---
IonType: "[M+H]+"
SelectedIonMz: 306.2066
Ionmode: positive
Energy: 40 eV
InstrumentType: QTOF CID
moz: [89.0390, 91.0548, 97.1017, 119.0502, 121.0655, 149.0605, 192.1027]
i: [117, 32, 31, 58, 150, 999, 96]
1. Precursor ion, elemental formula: C18H28NO3+
2. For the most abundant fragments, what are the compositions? 192.1027 C11H14NO2+, 149.0605 C9H9O2+, 121.0655 C8H9O+, 119.0502 C8H7O+, 97.1017 C7H13+, 91.0548 C7H7+, 89.0390 C7H5+
3. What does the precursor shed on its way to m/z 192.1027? C7H14O
4. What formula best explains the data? C18H27NO3
5. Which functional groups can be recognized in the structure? amide, methoxy, benzene ring
6. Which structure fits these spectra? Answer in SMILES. COCc1cccc(C(=O)NCCOC2CCCCC2C)c1
